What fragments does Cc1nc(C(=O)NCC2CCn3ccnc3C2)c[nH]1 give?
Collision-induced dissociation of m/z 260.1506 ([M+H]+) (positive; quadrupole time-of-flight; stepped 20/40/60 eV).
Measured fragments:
260.152; 1.00 [C13H18N5O+] / 242.140; 0.22 [C13H16N5+] / 214.110; 0.04 [C11H12N5+] / 178.098; 0.13 [C9H12N3O+] / 152.119; 0.28 [C8H14N3+] / 135.092; 0.33 [C8H11N2+] / 133.077; 0.03 [C8H9N2+] / 121.077; 0.13 [C7H9N2+] / 120.068; 0.06 [C7H8N2+] / 119.061; 0.08 [C7H7N2+] /
109.040; 0.31 [C5H5N2O+] / 107.061; 0.05 [C6H7N2+] / 106.053; 0.03 [C6H6N2+] / 83.061; 0.03 [C4H7N2+] / 81.045; 0.11 [C4H5N2+]
CCS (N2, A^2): 160.2
